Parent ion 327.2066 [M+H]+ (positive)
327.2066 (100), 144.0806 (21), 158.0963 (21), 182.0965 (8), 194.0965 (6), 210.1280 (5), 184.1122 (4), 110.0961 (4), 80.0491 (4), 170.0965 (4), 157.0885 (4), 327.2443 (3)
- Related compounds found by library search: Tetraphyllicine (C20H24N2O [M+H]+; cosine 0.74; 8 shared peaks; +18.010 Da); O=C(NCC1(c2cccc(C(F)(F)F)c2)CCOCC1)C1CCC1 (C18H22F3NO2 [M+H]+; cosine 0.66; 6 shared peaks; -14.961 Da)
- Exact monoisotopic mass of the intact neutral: 326.1994
- Proposed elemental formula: C20H26N2O2
- Parent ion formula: C20H27N2O2+
- Biosynthetic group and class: Alkaloids / Tryptophan alkaloids / Corynanthe type
- Best-matching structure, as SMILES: CCC1C2CC3C4N(C)c5ccccc5C45CC(C2C5O)N3C1O
- Identified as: (+)-Ajmaline
- Taxonomic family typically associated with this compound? Apocynaceae
- Instrument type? Orbitrap ID-X
- Collision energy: NCE 20/60 merged
